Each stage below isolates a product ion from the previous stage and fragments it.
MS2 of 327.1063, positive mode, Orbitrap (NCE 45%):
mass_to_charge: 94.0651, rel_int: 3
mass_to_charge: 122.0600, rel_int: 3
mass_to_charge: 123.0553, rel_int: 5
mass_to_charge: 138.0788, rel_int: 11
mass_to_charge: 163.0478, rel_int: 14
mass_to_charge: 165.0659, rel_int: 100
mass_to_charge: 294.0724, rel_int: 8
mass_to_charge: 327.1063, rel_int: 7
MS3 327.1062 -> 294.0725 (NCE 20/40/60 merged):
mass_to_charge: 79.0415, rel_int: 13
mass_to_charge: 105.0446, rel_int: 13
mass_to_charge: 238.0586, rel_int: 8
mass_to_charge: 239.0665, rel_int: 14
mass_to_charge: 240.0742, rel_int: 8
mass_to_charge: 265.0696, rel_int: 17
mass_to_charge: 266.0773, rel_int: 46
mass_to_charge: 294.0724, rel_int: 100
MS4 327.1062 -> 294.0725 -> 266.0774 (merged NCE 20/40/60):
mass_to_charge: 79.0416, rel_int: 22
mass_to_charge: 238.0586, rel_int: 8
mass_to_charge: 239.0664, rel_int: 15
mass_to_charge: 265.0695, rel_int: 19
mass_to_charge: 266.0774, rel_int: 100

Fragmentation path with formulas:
C14H14F3N4O2+ -(CH5O)-> C13H9F3N4O+ -(CO)-> C12H9F3N4+
Question: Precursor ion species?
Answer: [M+H]+
Question: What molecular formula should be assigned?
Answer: C14H13F3N4O2
Question: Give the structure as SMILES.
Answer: COc1cc(CNC(=O)c2cc(C(F)(F)F)nc(C)n2)ccn1
